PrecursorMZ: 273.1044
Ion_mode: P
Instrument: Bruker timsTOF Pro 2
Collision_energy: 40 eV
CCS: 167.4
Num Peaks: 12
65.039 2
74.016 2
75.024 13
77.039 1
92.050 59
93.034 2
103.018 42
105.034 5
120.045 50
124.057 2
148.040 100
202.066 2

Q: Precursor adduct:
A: [M+H]+
Q: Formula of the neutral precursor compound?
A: C15H13FN2O2
Q: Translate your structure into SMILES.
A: Cc1ccc(NC(=O)c2cccc(C(N)=O)c2)cc1F
Q: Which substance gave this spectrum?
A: N1-(3-fluoro-4-methylphenyl)benzene-1,3-dicarboxamide
